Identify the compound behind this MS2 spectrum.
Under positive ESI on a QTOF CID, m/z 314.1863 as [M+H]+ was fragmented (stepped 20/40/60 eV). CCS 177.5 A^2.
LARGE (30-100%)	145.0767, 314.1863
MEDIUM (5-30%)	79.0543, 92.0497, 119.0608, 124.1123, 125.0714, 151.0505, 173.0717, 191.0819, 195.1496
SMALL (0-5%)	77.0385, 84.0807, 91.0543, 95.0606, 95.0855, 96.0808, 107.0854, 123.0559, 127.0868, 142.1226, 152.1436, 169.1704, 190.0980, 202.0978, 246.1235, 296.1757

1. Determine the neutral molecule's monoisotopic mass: 313.1790
2. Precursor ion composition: C18H24N3O2+
3. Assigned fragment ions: 173.0717 C10H9N2O+, 145.0767 C9H9N2+, 124.1123 C8H14N+, 119.0608 C7H7N2+, 79.0543 C6H7+
4. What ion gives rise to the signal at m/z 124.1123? C8H14N+
5. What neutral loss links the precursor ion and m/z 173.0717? C8H15NO
6. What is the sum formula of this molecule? C18H23N3O2
7. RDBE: 9
8. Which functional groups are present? amide; alcohol; pyridine; piperidine; imidazole
9. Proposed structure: Cc1cccn2cc(CC(=O)N3CCC(O)CC34CCC4)nc12
